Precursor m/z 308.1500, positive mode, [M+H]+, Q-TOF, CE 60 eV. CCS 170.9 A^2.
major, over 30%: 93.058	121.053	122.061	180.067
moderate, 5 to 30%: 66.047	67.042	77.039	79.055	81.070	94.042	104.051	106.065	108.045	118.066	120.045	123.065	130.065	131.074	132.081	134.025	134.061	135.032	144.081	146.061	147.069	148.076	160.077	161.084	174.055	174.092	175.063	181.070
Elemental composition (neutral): C16H21NO5
Enter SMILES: CC1OCCCC1C(=O)N(C)c1ccc(OCC(=O)O)cc1
